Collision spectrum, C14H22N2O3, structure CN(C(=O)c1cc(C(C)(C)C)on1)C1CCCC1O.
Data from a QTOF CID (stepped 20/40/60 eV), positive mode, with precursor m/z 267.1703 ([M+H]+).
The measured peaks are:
249.1605 (100)
152.0711 (92)
183.1135 (36)
221.1652 (29)
267.1710 (27)
165.1027 (24)
96.0812 (17)
193.0977 (13)
124.0763 (12)
91.0546 (11)
119.0495 (8)
163.0870 (6)
CCS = 166.7
